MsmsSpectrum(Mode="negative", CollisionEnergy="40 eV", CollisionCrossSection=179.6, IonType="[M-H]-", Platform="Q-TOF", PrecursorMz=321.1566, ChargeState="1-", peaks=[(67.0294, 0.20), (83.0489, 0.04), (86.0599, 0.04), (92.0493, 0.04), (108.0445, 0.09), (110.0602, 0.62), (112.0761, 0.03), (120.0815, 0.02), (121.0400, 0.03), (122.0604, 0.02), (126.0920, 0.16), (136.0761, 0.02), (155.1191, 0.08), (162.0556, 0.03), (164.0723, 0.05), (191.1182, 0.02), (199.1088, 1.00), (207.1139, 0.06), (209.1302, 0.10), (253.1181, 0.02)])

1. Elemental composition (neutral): C15H22N4O4
2. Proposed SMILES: CN(C)C(=O)C1CCC(C(=O)O)N(C(=O)CCn2cccn2)C1
